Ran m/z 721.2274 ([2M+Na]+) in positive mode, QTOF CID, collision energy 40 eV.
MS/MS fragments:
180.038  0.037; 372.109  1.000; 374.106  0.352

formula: C17H20ClN3O3
fragments: 180.038 C5H7N3NaO3+
rdbe: 9
smiles: O=C(CN1C(=O)CNC1=O)NC1(c2ccc(Cl)cc2)CCCCC1
